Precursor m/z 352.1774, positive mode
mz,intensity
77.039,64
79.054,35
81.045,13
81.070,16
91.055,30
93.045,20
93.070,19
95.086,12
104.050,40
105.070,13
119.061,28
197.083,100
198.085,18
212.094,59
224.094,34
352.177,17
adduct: [M+H]+
neutral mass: 351.1695
candidate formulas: C19H21N5O2 (+1.7 ppm), C15H26FNO7 (+2.3 ppm), C17H26N3O3P (-3.0 ppm), C17H20F3N5 (+8.7 ppm), C19H26FNO2S (+9.4 ppm); 41 CHNOPSFCl formulas within 10 ppm
formula: C19H21N5O2
fragments: 212.094 C11H10N5+, 197.083 C11H9N4+, 104.050 C7H6N+, 79.054 C6H7+, 77.039 C6H5+
diagnostic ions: 77.039 = phenyl
smiles: OC1C2CC(CNc3ccc4nnc(-c5ccccc5)n4n3)C(C2)C1O
instrument: Bruker timsTOF Pro 2
collision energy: 60 eV
ccs: 181.6
